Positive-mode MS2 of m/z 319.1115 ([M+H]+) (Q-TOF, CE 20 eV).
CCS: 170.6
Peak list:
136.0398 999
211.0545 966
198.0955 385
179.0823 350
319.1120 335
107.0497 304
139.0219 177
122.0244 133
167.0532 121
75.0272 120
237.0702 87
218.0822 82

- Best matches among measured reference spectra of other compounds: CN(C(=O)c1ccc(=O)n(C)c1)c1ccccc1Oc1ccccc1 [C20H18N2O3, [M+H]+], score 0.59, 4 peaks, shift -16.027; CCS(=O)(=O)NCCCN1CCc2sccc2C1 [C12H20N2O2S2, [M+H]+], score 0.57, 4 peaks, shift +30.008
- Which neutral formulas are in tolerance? C14H12F2N6O (+0.5 ppm), C16H18N2O3S (+1.3 ppm), C13H19FN2O4S (-2.3 ppm), C15H20ClFO4 (+2.5 ppm), C9H12F6N6 (+4.6 ppm); 63 CHNOPSFCl formulas within 10 ppm
- MolecularFormula: C16H18N2O3S
- For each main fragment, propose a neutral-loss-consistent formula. 211.0545 C9H11N2O2S+, 179.0823 C9H11N2O2+, 136.0398 C7H6NO2+
- What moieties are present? amide, methoxy, thioether, pyridine, furan
- Connectivity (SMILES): COc1ncccc1C(=O)N1CCSCC1c1ccc(C)o1
